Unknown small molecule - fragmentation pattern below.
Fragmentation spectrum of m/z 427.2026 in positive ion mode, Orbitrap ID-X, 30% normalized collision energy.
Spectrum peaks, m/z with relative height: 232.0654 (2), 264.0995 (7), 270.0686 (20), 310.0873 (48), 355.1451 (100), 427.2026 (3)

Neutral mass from [M+H]+: 427.2026 - 1.0073 = 426.1953 Da.
5 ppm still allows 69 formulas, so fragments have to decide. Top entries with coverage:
C22H29F3N2OS +0.1 ppm, 100%
C20H26N8OS +0.7 ppm, 100%
C12H30N10O3S2 +2.2 ppm, 99%
Tied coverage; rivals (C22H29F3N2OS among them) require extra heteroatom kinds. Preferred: C20H26N8OS, +0.7 ppm, RDBE 12.
Observed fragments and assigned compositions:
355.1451 C16H19N8S+, loss of C4H8O
310.0873 C14H12N7S+, loss of C6H15NO
Which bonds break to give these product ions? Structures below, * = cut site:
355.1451 *N(CC)Cc1cc(Nc2nc(C)cn3c(-c4cn[nH]c4)cnc23)sn1
310.0873 *Cc1cc(Nc2nc(C)cn3c(-c4cn[nH]c4)cnc23)sn1
Which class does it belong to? Imidazopyrazines
So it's CCN(Cc1cc(Nc2nc(C)cn3c(-c4cn[nH]c4)cnc23)sn1)C(C)(C)CO, which fits C20H26N8OS.
